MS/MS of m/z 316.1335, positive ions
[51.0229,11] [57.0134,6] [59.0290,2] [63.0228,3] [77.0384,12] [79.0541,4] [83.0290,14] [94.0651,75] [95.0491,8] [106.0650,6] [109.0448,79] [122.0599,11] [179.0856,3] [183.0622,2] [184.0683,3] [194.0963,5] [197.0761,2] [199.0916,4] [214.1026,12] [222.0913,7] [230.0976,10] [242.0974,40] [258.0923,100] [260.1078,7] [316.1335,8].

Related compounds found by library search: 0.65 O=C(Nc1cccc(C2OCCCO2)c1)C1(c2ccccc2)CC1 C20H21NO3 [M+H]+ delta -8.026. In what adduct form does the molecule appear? [M+H]+. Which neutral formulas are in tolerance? C8H16F3N7O3 (-1.4 ppm), C18H18FNO3 (-2.7 ppm), C16H18ClN5 (+3.7 ppm), C11H18FN7OS (-4.9 ppm); 23 CHNOPSFCl formulas within 5 ppm. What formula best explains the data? C18H18FNO3. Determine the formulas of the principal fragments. 258.0923 C15H13FNO2+, 242.0974 C15H13FNO+, 214.1026 C14H13FN+, 122.0599 C7H8NO+, 109.0448 C7H6F+, 94.0651 C6H8N+, 77.0384 C6H5+, 51.0229 C4H3+. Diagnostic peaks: 109.0448 = fluorobenzyl, 77.0384 = phenyl. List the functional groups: amide; benzene ring; aryl fluoride. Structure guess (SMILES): O=C(Cc1ccc(F)cc1)Nc1cccc(C2OCCCO2)c1. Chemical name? N-[3-(1,3-dioxan-2-yl)phenyl]-2-(4-fluorophenyl)acetamide. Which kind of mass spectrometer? Orbitrap ID-X, MSn scans merged into one pseudo-MS2. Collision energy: NCE 15/20/30/40/60 merged.
